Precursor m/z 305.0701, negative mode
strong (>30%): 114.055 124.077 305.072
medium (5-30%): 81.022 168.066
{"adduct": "[M-H]-", "candidate_formulas": "C7H17Cl2FN6O2 (-0.1 ppm), C15H15ClN2O3 (+0.8 ppm), C11H19ClF3O2P (+3.4 ppm), C12H22Cl2F2S (-4.4 ppm), C13H11F5N2O (-5.8 ppm); 66 CHNOPSFCl formulas within 10 ppm", "formula": "C15H15ClN2O3", "fragments": "114.055 C5H8NO2-", "groups": "carboxylic acid, tertiary amine, benzene ring, pyrrolidine, aryl chloride", "smiles": "O=C(O)C1CCCN1Cc1cc(-c2ccc(Cl)cc2)no1", "instrument": "Bruker timsTOF Pro 2", "collision_energy": "20/40/60 eV combined", "ccs": "182.8"}
